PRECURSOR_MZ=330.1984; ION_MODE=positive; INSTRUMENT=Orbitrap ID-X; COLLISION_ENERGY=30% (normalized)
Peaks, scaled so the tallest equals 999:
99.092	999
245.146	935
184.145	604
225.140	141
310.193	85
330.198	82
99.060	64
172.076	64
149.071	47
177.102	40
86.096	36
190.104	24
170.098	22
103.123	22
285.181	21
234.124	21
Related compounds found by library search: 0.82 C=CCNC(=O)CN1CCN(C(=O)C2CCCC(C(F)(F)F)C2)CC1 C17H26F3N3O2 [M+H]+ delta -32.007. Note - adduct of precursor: [M+H]+. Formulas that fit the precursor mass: C21H28ClN (+0.3 ppm), C16H25F2N3O2 (-1.1 ppm), C17H29FNO2P (-2.6 ppm), C11H23N9O3 (-3.8 ppm); 13 CHNOPSFCl formulas within 5 ppm. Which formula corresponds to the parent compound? C16H25F2N3O2. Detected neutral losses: FH (hydrogen fluoride) to 310.193. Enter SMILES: O=C(CN1CCN(C(=O)C2CCCC(F)(F)C2)CC1)NC1CC1.
